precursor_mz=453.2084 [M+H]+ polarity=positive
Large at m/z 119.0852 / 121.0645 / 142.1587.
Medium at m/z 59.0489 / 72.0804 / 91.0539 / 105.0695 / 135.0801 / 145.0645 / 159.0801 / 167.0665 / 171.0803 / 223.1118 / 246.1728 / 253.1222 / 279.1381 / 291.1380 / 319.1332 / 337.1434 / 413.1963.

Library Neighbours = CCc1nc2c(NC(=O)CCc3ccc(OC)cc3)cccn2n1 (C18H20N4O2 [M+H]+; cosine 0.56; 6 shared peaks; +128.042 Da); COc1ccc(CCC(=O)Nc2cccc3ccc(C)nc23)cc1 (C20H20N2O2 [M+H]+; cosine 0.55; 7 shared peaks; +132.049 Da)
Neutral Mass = 452.2010
Formula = C24H30F2O6
Fragments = 413.1963 C24H29O6+; 337.1434 C21H21O4+; 253.1222 C17H17O2+; 167.0665 C10H9F2+; 145.0645 C10H9O+; 121.0645 C8H9O+; 119.0852 C9H11+; 91.0539 C7H7+
Class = Lipids and lipid-like molecules > Steroids and steroid derivatives > Hydroxysteroids
Smiles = CC1(C)OC2CC3C4CC(F)C5=CC(=O)C=CC5(C)C4(F)C(O)CC3(C)C2(C(=O)CO)O1
Name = Fluocinolone acetonide
Instrument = Orbitrap ID-X
Collision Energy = NCE 15/20/60 merged
